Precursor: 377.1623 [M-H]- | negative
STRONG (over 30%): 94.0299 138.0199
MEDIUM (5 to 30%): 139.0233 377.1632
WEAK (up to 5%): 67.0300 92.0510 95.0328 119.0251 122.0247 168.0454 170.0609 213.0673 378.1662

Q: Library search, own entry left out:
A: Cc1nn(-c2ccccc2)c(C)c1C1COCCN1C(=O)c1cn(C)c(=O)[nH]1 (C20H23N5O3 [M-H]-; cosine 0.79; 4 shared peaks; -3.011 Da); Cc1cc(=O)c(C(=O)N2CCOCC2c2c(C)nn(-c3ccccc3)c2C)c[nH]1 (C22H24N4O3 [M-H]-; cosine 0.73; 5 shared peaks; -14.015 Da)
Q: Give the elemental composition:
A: C21H22N4O3
Q: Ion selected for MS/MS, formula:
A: C21H21N4O3-
Q: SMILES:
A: O=C(NC1CC(Cn2cccn2)CC1O)c1ccncc1Oc1ccccc1
Q: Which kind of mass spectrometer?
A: Bruker timsTOF Pro 2
Q: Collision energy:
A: 20/40/60 eV combined
Q: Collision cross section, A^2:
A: 191.8
